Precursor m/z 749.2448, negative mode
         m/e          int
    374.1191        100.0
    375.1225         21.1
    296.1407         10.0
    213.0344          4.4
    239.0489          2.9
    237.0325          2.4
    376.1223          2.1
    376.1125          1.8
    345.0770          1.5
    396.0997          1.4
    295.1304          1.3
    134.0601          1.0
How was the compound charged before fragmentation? [2M-H]-
What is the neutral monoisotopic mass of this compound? 375.1253
What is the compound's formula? C18H21N3O4S
Putative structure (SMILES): CS(=O)(=O)Nc1cccc(C(=O)N2CCN(c3ccccc3O)CC2)c1
Which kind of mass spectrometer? Bruker timsTOF Pro 2
Which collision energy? 60 eV
CCS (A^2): 262.8
